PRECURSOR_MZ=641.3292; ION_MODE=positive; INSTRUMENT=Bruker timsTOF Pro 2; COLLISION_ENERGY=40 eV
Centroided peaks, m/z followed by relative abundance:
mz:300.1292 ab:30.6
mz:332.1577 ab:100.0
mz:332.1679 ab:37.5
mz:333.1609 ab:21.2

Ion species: [2M+Na]+
State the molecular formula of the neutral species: C15H23N3O4
Unsaturation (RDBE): 6
